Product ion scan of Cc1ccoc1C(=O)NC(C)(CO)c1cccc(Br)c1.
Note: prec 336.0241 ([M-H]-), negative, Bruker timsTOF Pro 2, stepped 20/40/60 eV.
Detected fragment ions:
78.920  56 | 223.972  8 | 306.013  100
